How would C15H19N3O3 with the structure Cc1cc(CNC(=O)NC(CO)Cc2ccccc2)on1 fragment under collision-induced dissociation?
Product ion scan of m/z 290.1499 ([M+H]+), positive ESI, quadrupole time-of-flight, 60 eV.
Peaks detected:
65.039 (27) / 77.039 (21) / 91.055 (1000) / 96.045 (24) / 105.070 (51) / 115.055 (116) / 117.070 (121)
Collision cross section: 167.1
